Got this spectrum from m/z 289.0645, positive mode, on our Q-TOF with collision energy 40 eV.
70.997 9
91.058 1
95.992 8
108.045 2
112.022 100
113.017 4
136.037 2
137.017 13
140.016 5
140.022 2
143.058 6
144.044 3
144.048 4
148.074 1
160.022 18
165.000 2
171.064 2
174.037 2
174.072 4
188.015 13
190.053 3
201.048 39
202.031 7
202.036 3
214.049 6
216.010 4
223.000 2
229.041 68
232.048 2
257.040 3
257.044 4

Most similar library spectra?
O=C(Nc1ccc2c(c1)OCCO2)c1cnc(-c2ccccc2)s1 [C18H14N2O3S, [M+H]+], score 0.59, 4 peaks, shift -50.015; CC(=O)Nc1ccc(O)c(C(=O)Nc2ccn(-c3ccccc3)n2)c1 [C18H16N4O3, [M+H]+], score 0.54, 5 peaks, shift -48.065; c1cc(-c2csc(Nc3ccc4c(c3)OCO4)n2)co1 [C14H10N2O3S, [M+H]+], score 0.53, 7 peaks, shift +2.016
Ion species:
[M+H-H2O]+
Composition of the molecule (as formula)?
C14H14N2O4S
Inferred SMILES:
COC(=O)c1cccc(NC(=O)Cc2csc(C)n2)c1O
